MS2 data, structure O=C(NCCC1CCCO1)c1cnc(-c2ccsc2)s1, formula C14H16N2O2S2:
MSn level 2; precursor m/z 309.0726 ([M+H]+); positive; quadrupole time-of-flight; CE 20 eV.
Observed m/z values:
[81.070,3] C6H9+;
[97.065,4] C6H9O+;
[165.979,2] C7H4NS2+;
[167.995,14] C7H6NS2+;
[193.974,86] C8H4NOS2+;
[211.000,17] C8H7N2OS2+;
[223.000,4] C9H7N2OS2+;
[291.062,3] C14H15N2OS2+;
[309.073,100] C14H17N2O2S2+
Collision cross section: 174.7
